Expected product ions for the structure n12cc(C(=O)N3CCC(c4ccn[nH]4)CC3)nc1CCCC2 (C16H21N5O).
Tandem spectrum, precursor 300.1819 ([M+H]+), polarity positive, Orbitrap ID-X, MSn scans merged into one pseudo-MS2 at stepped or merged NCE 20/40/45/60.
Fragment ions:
[(52.018 11) <C3H2N+>; (79.029 5) <C4H3N2+>; (121.076 6) <C7H9N2+>; (125.034 19); (149.071 14) <C8H9N2O+>; (167.081 100); (300.181 43) <C16H22N5O+>]
